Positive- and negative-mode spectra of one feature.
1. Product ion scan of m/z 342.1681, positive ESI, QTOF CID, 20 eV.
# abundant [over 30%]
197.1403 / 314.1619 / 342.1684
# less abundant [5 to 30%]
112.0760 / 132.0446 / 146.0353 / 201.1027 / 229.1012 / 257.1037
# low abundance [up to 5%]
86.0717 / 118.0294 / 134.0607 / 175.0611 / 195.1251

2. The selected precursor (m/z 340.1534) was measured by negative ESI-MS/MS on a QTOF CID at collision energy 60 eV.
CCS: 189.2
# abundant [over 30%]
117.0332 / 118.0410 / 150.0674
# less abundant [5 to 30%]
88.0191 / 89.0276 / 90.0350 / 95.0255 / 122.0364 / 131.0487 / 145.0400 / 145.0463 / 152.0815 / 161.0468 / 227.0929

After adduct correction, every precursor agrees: 341.1608 from 342.1681 as [M+H]+, 341.1607 from 340.1534 as [M-H]-.
Question: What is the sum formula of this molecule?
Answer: C16H19N7O2
Question: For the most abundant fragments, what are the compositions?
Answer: from the [M-H]- precursor, 150.0674 C7H8N3O-; 122.0364 C5H4N3O-; 118.0410 C6H4N3-; 95.0255 C4H3N2O-; 90.0350 C6H4N-
Question: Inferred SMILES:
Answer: CN(C)c1noc(C2CCN(C(=O)c3cccc4nn[nH]c34)CC2)n1
